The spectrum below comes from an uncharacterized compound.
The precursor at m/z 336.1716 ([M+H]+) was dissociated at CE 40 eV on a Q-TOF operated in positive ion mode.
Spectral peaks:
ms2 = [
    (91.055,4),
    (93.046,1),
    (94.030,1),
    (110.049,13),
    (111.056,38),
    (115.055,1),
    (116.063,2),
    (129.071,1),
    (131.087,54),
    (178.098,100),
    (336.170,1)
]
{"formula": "C20H21N3O2", "smiles": "N#CCCCOc1cccnc1NC(=O)Cc1ccc2c(c1)CCC2"}
